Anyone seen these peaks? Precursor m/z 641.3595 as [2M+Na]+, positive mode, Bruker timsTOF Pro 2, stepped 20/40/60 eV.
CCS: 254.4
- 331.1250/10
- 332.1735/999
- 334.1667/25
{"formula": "C19H23N3O", "fragments": "332.1735 C19H23N3NaO+"}
